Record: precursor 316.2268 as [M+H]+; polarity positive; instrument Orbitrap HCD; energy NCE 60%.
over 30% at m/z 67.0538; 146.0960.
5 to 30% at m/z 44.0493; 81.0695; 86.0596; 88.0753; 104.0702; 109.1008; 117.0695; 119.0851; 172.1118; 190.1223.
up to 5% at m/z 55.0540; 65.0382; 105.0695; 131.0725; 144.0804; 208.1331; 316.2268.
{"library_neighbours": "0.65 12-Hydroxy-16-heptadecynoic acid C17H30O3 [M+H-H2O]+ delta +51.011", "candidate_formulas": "C10H27F2N7O2 (+0.3 ppm), C20H29NO2 (-1.0 ppm), C13H29N7S (-3.1 ppm), C17H30FNO3 (-4.6 ppm); 7 CHNOPSFCl formulas within 5 ppm", "formula": "C20H29NO2", "class": "Organoheterocyclic compounds > Tetrahydroisoquinolines", "groups": "alcohol; tertiary amine; benzene ring", "smiles": "OC(COCC1CC2CCC1C2)CN1CCc2ccccc2C1"}
